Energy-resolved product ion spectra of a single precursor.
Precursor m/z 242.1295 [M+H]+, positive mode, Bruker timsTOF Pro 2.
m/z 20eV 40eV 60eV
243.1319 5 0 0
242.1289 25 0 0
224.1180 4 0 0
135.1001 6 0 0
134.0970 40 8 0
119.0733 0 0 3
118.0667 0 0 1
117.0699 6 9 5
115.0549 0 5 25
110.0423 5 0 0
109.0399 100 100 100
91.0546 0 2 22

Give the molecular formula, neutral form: C14H15N3O. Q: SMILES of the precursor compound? C1(NC(=O)c2cc(C)n[nH]2)CC1c1ccccc1.
